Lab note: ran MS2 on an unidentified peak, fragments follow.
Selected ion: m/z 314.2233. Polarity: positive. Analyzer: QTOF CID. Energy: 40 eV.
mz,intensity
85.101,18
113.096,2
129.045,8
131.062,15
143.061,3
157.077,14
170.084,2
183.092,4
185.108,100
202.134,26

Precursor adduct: [M+H]+. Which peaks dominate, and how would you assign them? 202.134 C12H16N3+, 185.108 C12H13N2+, 85.101 C6H13+. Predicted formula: C19H27N3O. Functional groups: amide, aniline nitrogen, nitrile, benzene ring, piperidine. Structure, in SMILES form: CCC(CC)CC(=O)NC1CCN(c2ccc(C#N)cc2)CC1.
